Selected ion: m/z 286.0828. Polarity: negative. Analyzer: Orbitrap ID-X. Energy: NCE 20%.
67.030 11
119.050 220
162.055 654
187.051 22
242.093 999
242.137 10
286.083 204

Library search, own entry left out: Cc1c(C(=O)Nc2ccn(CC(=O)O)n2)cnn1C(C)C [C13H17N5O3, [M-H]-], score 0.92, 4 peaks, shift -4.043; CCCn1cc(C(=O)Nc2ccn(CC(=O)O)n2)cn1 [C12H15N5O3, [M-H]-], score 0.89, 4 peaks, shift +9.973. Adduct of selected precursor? [M-H]-. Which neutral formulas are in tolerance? C8H14N7O3P (+1.8 ppm), C14H13N3O4 (-1.8 ppm), C8H22N3O2PS2 (+3.4 ppm); 14 CHNOPSFCl formulas within 5 ppm. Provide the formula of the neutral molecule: C14H13N3O4. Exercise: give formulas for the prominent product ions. 242.093 C13H12N3O2-; 162.055 C9H8NO2-; 119.050 C8H7O-. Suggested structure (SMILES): O=C(O)Cn1ccc(NC(=O)c2ccc3c(c2)CCO3)n1.
